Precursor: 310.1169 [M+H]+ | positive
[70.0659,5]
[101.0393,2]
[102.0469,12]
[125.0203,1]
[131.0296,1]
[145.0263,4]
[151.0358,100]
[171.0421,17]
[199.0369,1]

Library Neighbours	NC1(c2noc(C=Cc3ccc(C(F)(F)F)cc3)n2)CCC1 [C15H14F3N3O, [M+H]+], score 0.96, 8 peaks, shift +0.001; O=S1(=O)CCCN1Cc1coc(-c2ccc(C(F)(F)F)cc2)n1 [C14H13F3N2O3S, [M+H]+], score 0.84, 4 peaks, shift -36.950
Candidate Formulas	C10H20N3O6P (+2.1 ppm), C15H14F3N3O (+2.4 ppm), C10H21ClN5O2P (-8.1 ppm), C12H23NO4S2 (+9.0 ppm), C14H16FN3O4 (-9.3 ppm); 40 CHNOPSFCl formulas within 10 ppm
Formula	C15H14F3N3O
Precursor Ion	C15H15F3N3O+
Fragments	171.0421 C9H6F3+, 151.0358 C9H5F2+, 70.0659 C4H8N+
Smiles	NC1(c2noc(C=Cc3cccc(C(F)(F)F)c3)n2)CCC1
Instrument	Bruker timsTOF Pro 2
Collision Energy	60 eV
Ccs	184.1
